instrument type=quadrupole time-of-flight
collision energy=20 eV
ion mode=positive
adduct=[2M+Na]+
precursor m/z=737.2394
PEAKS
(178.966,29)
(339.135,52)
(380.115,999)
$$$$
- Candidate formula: C19H20ClN3O2
